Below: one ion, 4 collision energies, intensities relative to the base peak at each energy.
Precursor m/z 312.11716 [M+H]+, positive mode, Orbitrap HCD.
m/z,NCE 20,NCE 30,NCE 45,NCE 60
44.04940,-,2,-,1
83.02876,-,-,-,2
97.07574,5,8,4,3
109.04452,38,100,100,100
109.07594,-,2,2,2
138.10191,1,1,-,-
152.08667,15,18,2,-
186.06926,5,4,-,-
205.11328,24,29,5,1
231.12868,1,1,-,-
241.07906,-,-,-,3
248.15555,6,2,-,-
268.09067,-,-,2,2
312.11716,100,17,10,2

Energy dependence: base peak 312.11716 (C14H19FN3O2S+) at low CE -> 109.04452 (C7H6F+) at high CE.
Fragment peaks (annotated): 109.04452 C7H6F+
Molecular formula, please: C14H18FN3O2S
Suggested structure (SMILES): Cc1cc(C)n(CCNS(=O)(=O)Cc2cccc(F)c2)n1
